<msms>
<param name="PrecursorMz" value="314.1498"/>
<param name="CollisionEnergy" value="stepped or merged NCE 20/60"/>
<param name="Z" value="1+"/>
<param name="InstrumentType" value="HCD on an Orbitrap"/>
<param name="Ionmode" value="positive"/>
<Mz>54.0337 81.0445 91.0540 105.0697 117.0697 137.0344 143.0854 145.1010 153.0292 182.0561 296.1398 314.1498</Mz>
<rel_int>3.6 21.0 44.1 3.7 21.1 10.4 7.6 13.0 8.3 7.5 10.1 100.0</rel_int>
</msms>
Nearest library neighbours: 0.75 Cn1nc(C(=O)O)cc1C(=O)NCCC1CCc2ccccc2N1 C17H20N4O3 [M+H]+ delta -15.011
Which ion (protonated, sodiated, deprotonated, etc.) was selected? [M+H]+
Which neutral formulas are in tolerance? C17H19N3O3 (-0.4 ppm), C10H25ClN5O2P (-2.9 ppm), C12H19F4N3O2 (+3.8 ppm); 17 CHNOPSFCl formulas within 5 ppm
What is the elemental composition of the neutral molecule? C17H19N3O3
Canonical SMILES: Cn1nc(C(=O)O)cc1C(=O)N1CCC(Cc2ccccc2)C1
